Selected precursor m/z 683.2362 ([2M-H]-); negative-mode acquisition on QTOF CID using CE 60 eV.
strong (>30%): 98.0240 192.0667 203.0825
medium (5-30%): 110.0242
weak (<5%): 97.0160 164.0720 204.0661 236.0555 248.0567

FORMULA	C18H18N2O5
SMILES	Cc1cc(CNC(=O)C2CC(=O)N(c3ccccc3)C2)oc1C(=O)O
